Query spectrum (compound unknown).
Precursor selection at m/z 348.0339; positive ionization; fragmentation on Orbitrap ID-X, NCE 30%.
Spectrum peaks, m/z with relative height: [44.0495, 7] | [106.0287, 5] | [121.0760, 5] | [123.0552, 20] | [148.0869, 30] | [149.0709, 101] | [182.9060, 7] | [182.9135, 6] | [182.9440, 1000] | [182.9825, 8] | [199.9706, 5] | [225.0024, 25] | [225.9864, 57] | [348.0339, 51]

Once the [M+H]+ adduct is accounted for, M = 348.0339 - 1.0073 = 347.0266 Da.
The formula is C15H14BrN3O2 (-0.9 ppm, RDBE 10).
Diagnostic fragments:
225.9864 C9H9BrNO+, loss of C6H6N2O
182.9440 C7H4BrO+, loss of C8H11N3O
149.0709 C8H9N2O+, loss of C7H6BrNO
148.0869 C8H10N3+, loss of C7H5BrO2
Substructures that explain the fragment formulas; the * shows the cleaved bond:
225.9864 *CCNC(=O)c1ccccc1Br
182.9440 *C(=O)c1ccccc1Br
149.0709 *CCNC(=O)c1ccncc1
Everything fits O=C(NCCNC(=O)c1ccccc1Br)c1ccncc1, a C15H14BrN3O2 molecule.
